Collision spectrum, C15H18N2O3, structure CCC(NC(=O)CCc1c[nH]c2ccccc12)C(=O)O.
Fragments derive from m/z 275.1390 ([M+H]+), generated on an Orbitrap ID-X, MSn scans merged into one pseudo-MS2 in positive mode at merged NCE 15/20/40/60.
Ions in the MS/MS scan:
# STRONG (over 30%)
77.0385 [C6H5+] 130.0650 [C9H8N+] 172.0757 [C11H10NO+]
# MEDIUM (5 to 30%)
55.0177 [C3H3O+] 58.0650 [C3H8N+] 95.0490 [C6H7O+] 103.0541 104.0705 [C4H10NO2+]
